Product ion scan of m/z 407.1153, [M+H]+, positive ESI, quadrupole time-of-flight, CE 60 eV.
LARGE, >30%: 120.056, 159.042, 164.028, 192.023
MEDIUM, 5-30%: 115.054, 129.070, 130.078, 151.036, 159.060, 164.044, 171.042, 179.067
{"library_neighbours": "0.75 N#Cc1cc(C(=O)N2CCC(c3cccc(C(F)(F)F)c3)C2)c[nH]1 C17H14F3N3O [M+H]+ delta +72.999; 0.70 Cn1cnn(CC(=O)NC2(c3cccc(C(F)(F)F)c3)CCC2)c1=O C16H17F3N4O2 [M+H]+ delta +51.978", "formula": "C19H17F3N4OS", "fragments": "192.023 C8H6N3OS+, 171.042 C9H6F3+, 159.042 C8H6F3+, 151.036 C9H5F2+, 129.070 C10H9+", "groups": "amide, benzene ring, pyrazole, thiazole, trifluoromethyl", "smiles": "Cn1cc(-c2nc(C(=O)NCC3(c4cccc(C(F)(F)F)c4)CC3)cs2)cn1"}
